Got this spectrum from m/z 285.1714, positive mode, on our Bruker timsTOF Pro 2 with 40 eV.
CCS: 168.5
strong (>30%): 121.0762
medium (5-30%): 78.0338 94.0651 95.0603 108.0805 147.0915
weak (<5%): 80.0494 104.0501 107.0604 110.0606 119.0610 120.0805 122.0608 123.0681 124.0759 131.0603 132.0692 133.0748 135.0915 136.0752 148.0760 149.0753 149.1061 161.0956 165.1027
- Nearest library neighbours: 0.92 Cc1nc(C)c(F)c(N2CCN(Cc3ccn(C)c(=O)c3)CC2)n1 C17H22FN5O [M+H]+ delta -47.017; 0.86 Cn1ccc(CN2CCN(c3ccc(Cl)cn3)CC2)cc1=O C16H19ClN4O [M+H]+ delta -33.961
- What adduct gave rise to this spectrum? [M+H]+
- What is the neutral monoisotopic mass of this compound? 284.1637
- Formulas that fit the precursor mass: C16H20N4O (+1.5 ppm), C8H24N6O3S (+3.7 ppm), C14H25N2O2P (-4.4 ppm), C10H22F2N4O3 (-6.6 ppm), C9H25N4O4P (+9.8 ppm); 17 CHNOPSFCl formulas within 10 ppm
- Composition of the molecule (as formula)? C16H20N4O
- MS2 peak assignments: 147.0915 C9H11N2+, 121.0762 C7H9N2+, 94.0651 C6H8N+
- Functional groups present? tertiary amine, pyridine, piperazine
- Structure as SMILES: Cn1ccc(CN2CCN(c3ccccn3)CC2)cc1=O
